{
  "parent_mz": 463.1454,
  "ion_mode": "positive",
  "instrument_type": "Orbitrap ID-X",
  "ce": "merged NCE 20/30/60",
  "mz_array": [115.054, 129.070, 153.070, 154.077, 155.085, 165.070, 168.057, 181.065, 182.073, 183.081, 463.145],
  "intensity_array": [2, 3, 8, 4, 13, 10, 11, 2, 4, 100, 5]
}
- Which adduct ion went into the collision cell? [M+H]+
- Based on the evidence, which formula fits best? C21H20F6N2O3
- SMILES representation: O=C(OC(C(F)(F)F)C(F)(F)F)N1CCN(Cc2cccc(Oc3ccccc3)c2)CC1
